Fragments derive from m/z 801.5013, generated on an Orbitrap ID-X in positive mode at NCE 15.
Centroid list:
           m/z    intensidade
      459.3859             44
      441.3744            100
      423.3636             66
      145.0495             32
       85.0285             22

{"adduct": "[M+H]+", "formula": "C42H72O14", "class": "Lipids and lipid-like molecules > Steroids and steroid derivatives > Steroidal glycosides", "smiles": "CC(CCC(OC1OC(CO)C(O)C(O)C1O)C(C)(C)O)C1CCC2(C)C3CC=C4C(CCC(OC5OC(CO)C(O)C(O)C5O)C4(C)C)C3(C)C(O)CC12C", "name": "Mogroside IIe", "main_family": "Cucurbitaceae"}
